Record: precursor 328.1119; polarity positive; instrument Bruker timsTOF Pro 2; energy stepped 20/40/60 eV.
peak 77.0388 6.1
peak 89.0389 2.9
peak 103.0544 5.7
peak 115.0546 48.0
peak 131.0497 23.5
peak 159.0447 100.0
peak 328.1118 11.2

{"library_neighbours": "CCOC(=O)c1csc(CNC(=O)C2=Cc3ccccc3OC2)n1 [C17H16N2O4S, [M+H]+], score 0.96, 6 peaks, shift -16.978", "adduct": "[M+H]+", "neutral_mass": "327.1041", "formula": "C17H17N3O2S", "precursor_ion": "C17H18N3O2S+", "diagnostic_ions": "77.0388 = phenyl", "name": "1-(2H-chromene-3-carbonyl)-4-(1,3-thiazol-2-yl)piperazine", "smiles": "O=C(C1=Cc2ccccc2OC1)N1CCN(c2nccs2)CC1"}
